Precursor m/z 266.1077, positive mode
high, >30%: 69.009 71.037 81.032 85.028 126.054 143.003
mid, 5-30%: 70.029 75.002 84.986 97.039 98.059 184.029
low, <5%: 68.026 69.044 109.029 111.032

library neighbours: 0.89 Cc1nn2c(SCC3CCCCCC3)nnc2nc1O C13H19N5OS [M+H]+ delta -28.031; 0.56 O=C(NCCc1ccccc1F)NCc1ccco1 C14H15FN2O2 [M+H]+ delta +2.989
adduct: [M+H]+
neutral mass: 265.0997
candidate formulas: C11H15N5OS (+2.6 ppm), C10H19NO5S (+7.7 ppm), C13H13F2N3O (-8.5 ppm); 17 CHNOPSFCl formulas within 10 ppm
formula: C11H15N5OS
smiles: Cc1nn2c(SCC3CCCC3)nnc2nc1O
instrument: Bruker timsTOF Pro 2
collision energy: 60 eV
ccs: 163.4
